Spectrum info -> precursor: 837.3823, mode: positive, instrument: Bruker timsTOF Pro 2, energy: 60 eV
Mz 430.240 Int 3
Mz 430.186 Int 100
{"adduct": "[2M+Na]+", "formula": "C22H25N5O3", "precursor_ion": "C44H50N10NaO6+"}
